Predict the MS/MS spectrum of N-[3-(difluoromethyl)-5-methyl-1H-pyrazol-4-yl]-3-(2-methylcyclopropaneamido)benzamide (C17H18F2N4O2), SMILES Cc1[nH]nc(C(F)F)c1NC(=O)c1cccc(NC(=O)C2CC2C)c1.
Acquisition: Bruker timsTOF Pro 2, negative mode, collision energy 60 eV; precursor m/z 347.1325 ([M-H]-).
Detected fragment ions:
abundant, over 30% at m/z 132.0451 [C8H6NO-], 131.0375, 214.0873, 225.0784 [C12H9N4O-].
less abundant, 5 to 30% at m/z 128.0375 [C8H4N2-], 158.0244 [C9H4NO2-], 184.0482, 90.0350 [C6H4N-].
